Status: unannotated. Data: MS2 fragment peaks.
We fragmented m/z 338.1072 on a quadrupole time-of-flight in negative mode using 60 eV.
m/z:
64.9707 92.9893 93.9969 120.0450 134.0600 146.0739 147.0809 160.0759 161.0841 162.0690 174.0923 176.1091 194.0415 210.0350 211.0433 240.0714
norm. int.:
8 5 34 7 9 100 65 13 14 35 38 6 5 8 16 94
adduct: [M-H]-
formula: C16H21NO5S
smiles: CN(C1CC(C(=O)O)C1)S(=O)(=O)c1ccc2c(c1)CC(C)(C)O2
